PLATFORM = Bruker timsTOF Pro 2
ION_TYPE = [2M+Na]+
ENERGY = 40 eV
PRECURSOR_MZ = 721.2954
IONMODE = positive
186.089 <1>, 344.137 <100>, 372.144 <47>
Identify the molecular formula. C19H19N5O2. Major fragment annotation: 372.144 C19H19N5NaO2+. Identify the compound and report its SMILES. O=C(Cc1ccc(-n2cnnn2)cc1)N(c1ccccc1)C1CCOC1. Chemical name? N-(oxolan-3-yl)-N-phenyl-2-[4-(1H-1,2,3,4-tetrazol-1-yl)phenyl]acetamide.
